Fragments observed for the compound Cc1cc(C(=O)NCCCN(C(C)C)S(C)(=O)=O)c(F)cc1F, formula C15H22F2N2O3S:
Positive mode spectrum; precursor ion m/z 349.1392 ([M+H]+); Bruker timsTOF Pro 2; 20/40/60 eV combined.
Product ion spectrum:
155.0311	100
307.0928	31
127.0362	20
212.0887	16
349.1396	5
309.0899	2
